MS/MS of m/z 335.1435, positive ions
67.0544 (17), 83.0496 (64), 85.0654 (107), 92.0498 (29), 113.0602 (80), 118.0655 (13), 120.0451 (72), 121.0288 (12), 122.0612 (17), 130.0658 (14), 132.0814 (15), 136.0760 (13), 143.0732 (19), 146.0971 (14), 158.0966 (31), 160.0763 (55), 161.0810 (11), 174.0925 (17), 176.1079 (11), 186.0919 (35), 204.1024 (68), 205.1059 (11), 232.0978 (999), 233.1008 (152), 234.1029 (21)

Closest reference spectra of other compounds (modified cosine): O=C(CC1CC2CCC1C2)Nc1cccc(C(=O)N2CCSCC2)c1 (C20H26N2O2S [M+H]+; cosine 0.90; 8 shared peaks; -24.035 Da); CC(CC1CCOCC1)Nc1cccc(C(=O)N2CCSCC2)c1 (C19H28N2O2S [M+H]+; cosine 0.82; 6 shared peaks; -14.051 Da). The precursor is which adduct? [M+H]+. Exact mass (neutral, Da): 334.1351. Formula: C17H22N2O3S. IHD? 8. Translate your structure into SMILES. O=C(Nc1cccc(C(=O)N2CCSCC2)c1)C1CCOCC1. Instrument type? Bruker timsTOF Pro 2. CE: 40 eV. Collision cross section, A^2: 186.4.
